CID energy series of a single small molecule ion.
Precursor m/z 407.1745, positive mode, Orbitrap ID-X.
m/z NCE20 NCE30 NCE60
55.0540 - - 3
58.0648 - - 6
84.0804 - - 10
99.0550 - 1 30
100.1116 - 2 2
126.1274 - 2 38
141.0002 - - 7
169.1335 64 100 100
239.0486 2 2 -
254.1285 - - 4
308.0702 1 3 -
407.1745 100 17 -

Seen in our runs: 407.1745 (C19H27N4O4S+) tops the low-energy scan, 169.1335 (C9H17N2O+) tops the high-energy scan.
{"adduct": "[M+H]+", "fragments": "169.1335 C9H17N2O+; 126.1274 C8H16N+; 99.0550 C4H7N2O+", "formula": "C19H26N4O4S", "smiles": "CC1CCN(CCNC(=O)c2nc(CCS(=O)(=O)c3ccccc3)no2)CC1", "name": "3-[2-(BENZENESULFONYL)ETHYL]-N-[2-(4-METHYLPIPERIDIN-1-YL)ETHYL]-1,2,4-OXADIAZOLE-5-CARBOXAMIDE"}
